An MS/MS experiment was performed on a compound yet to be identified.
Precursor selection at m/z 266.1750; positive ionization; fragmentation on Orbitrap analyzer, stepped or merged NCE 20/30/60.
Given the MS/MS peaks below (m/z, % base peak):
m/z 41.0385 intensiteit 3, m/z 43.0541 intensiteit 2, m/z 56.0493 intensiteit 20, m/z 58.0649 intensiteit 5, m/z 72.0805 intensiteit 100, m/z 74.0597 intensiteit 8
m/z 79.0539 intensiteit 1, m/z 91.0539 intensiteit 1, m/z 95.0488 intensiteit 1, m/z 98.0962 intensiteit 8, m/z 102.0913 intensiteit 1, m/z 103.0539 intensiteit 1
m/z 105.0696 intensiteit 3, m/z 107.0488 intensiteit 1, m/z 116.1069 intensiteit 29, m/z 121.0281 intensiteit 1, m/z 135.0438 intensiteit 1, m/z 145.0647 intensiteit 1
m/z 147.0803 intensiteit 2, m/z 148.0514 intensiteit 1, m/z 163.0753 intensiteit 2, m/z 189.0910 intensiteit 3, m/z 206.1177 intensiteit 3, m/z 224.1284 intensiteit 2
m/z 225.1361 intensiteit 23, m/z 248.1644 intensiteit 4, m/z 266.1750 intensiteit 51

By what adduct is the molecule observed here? [M+H]+. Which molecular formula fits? C15H23NO3. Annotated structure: C=CCOc1ccccc1OCC(O)CNC(C)C. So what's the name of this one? oxprenolol.
